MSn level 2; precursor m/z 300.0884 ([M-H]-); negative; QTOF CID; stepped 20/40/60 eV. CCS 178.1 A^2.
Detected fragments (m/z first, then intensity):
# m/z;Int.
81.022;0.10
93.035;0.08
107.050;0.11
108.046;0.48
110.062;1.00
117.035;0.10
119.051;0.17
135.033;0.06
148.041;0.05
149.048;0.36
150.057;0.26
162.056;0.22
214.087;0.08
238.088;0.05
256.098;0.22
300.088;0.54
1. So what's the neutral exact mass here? 301.0950
2. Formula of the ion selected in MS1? C16H14NO5-
3. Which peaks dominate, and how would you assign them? 149.048 C8H7NO2-; 110.062 C6H8NO-; 108.046 C6H6NO-
4. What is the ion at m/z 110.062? C6H8NO-
5. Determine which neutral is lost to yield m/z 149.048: C8H7O3
6. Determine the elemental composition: C16H15NO5
7. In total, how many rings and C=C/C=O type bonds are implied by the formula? 10
8. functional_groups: carboxylic acid; amide; benzene ring; furan
9. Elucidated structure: Cc1oc(CNC(=O)C2Cc3ccccc3O2)cc1C(=O)O
